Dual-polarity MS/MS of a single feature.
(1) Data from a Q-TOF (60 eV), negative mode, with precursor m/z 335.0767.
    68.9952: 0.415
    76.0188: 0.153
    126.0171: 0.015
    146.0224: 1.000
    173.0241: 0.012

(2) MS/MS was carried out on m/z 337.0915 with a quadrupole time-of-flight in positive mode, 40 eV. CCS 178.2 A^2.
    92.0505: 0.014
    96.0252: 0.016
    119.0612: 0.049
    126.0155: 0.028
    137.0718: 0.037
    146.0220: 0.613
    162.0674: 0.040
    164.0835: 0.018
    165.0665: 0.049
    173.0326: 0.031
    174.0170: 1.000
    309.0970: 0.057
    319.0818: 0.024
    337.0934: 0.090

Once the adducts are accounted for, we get 336.0840 from 335.0767 as [M-H]-; 336.0842 from 337.0915 as [M+H]+.
{"formula": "C15H11F3N4O2", "fragments": "from the [M+H]+ precursor, 309.0970 C14H12F3N4O+, 174.0170 C7H3F3NO+, 173.0326 C7H4F3N2+, 146.0220 C6H3F3N+", "smiles": "Cn1nc(-c2ccco2)cc1NC(=O)c1ccc(C(F)(F)F)nc1", "name": "N-[3-(furan-2-yl)-1-methyl-1H-pyrazol-5-yl]-6-(trifluoromethyl)pyridine-3-carboxamide"}
